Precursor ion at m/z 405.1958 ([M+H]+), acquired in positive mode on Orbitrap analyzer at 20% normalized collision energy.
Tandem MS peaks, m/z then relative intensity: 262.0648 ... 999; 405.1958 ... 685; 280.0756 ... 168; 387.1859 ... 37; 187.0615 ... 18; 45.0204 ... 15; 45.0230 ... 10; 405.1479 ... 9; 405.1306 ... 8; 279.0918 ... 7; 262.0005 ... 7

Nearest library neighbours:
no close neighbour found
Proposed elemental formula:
C20H28N4O3S
Q: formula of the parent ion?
C20H29N4O3S+
Putative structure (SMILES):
Cc1nc(-c2c(C)c(C)nn(C)c2=O)sc1C(=O)NCC(O)C1CCCCC1
